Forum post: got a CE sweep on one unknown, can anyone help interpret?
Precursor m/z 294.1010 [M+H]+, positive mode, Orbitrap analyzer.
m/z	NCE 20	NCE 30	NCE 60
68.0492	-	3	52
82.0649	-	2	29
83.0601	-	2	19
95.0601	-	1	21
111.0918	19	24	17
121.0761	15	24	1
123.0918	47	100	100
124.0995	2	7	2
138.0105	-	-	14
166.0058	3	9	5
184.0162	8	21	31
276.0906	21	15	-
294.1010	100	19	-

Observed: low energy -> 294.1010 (C14H17ClN3O2+) base peak; high energy -> 123.0918 (C7H11N2+) base peak.
fragments	276.0906 C14H15ClN3O+, 184.0162 C8H7ClNO2+, 138.0105 C7H5ClN+, 123.0918 C7H11N2+, 121.0761 C7H9N2+, 111.0918 C6H11N2+, 95.0601 C5H7N2+, 83.0601 C4H7N2+
formula	C14H16ClN3O2
smiles	CCc1nn(C)cc1CNc1ccc(Cl)c(C(=O)O)c1
